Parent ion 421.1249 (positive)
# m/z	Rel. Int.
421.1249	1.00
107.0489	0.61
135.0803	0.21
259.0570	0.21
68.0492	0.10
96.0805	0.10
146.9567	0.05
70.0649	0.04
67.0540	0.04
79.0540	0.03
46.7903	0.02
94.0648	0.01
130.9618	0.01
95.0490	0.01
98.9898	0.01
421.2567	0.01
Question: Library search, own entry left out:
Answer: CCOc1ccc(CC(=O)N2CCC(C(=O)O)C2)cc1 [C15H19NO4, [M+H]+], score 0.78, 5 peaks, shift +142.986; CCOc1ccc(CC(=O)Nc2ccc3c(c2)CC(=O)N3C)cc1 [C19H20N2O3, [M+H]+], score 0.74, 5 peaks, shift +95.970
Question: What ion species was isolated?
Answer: [M+H]+
Question: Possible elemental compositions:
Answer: C20H24N2O4S2 (-0.3 ppm), C26H19F3S (+4.0 ppm), C17H22F6O3S (-4.2 ppm); 118 CHNOPSFCl formulas within 5 ppm
Question: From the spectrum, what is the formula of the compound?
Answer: C20H24N2O4S2
Question: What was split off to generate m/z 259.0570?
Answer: C10H10O2
Question: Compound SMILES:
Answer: CCOc1ccc(CC(=O)N2CC3CC2CC3NS(=O)(=O)c2cccs2)cc1
Question: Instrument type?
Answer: Orbitrap ID-X
Question: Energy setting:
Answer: stepped or merged NCE 15/20/45/60
